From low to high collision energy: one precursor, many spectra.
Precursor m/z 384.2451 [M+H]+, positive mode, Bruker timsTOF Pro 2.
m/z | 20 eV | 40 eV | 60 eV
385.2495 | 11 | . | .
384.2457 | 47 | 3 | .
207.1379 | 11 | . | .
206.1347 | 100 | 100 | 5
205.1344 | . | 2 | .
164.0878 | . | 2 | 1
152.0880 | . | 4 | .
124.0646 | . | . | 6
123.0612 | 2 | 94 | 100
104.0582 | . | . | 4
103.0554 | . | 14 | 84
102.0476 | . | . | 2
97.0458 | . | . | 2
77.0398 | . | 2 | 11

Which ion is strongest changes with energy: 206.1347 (C13H17FN+) at the low end, 123.0612 (C8H8F+) at the high end.
Main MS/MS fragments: 206.1347 C13H17FN+; 123.0612 C8H8F+. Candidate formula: C23H30FN3O. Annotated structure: CN(C)C(=O)Cc1ccc(NC2CCN(CCc3ccc(F)cc3)CC2)cc1.
